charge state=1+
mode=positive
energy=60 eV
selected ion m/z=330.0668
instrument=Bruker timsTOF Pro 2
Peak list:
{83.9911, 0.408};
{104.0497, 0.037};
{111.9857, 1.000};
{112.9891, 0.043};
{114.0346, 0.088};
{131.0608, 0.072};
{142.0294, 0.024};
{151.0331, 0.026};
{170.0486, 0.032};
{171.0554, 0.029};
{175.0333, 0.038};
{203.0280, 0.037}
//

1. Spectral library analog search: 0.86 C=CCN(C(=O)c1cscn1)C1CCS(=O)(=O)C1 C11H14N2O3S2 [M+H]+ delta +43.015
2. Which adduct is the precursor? [M+H]+
3. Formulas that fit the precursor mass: C11H18ClF2N3S2 (-1.1 ppm), C10H10F2N7O2P (-2.0 ppm), C14H11N5O3S (+3.8 ppm), C9H14F6NO3P (-6.2 ppm), C10H15F3N3O2PS (+6.2 ppm); 82 CHNOPSFCl formulas within 10 ppm
4. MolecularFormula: C14H11N5O3S
5. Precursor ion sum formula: C14H12N5O3S+
6. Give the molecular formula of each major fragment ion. 203.0280 C10H7N2OS+, 175.0333 C9H7N2S+, 111.9857 C4H2NOS+, 104.0497 C7H6N+, 83.9911 C3H2NS+
7. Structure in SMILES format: COC(=O)c1cn(-c2cccc(NC(=O)c3cscn3)c2)nn1
